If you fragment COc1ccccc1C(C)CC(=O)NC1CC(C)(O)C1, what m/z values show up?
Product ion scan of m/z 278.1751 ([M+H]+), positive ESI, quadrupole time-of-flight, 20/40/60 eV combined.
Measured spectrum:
- Tall, over 30%: 135.081
- Medium, 5 to 30%: 77.039 79.054 84.081 103.055 105.070 260.165
- Short, up to 5%: 91.054 120.057 177.092
